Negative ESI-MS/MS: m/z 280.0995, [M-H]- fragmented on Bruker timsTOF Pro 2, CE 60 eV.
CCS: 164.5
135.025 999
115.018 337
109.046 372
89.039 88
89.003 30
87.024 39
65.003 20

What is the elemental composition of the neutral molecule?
C14H16FNO4
Write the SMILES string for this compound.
O=C(O)CC1CN(C(=O)Cc2cccc(F)c2)CCO1
Library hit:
2-{4-[2-(3-fluorophenyl)acetyl]morpholin-2-yl}acetic acid
